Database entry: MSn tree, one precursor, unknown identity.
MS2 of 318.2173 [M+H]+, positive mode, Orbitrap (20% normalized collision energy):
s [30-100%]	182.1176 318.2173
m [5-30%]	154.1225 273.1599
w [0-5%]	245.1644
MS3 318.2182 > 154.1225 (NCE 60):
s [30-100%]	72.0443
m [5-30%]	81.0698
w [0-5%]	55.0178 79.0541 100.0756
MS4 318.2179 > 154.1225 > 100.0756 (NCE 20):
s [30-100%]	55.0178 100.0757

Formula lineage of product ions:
C18H28N3O2+ -(C9H12N2O)-> C9H16NO+ -(C4H6)-> C5H10NO+
{"formula": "C18H27N3O2", "smiles": "CC(C)c1cncc(NC(=O)C2CCC(C(=O)N(C)C)CC2)c1"}
